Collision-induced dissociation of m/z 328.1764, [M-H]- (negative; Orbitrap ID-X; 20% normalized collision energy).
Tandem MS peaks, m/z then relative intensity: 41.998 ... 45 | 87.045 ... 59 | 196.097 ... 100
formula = C16H27NO6
fragments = 196.097 C10H14NO3-, 87.045 C4H7O2-, 41.998 CNO-
diagnostic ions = 41.998 = cyanate
class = Organic acids and derivatives > Carboxylic acids and derivatives > Amino acids, peptides, and analogues
groups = carboxylic acid; ester; carbamate
name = Gabapentin enacarbil
smiles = CC(OC(=O)NCC1(CC(=O)O)CCCCC1)OC(=O)C(C)C
